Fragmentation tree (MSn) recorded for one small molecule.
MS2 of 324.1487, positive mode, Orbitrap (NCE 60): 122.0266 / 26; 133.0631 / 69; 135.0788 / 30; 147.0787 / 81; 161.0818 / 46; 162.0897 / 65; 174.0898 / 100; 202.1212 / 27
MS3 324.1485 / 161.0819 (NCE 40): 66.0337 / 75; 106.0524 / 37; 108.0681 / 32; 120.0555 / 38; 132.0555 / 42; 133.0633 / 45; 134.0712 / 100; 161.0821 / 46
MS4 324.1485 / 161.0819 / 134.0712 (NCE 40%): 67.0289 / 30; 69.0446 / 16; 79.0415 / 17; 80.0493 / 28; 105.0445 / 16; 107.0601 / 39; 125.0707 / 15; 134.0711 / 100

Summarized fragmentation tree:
C14H22N5O2S+, minus C6H13NO2S gives C8H9N4+, minus CHN gives C7H8N3+
ADDUCT	[M+H]+
FORMULA	C14H21N5O2S
SMILES	Cc1cc(N2CCCC(N(C)S(C)(=O)=O)C2)n2nccc2n1
NAME	N-methyl-N-(1-{5-methylpyrazolo[1,5-a]pyrimidin-7-yl}piperidin-3-yl)methanesulfonamide
